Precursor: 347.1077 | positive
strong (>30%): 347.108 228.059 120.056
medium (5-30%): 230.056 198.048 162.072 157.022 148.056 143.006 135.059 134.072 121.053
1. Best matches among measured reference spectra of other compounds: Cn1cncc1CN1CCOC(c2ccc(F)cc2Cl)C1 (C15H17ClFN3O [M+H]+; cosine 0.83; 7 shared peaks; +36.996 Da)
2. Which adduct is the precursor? [M+H]+
3. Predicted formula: C17H16ClFN4O
4. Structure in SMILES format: Fc1ccc(C2CN(Cc3cn4cccnc4n3)CCO2)c(Cl)c1
5. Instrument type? Bruker timsTOF Pro 2
6. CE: stepped 20/40/60 eV
7. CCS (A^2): 177.9
